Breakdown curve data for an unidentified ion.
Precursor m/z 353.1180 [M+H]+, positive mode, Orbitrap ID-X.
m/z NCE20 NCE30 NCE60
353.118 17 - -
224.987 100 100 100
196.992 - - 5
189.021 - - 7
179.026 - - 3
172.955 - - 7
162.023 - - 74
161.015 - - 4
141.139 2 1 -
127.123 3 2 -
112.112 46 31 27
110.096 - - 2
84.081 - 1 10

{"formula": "C18H22Cl2N2O", "smiles": "CCN1CCCC1CNCc1ccc(-c2cc(Cl)ccc2Cl)o1"}
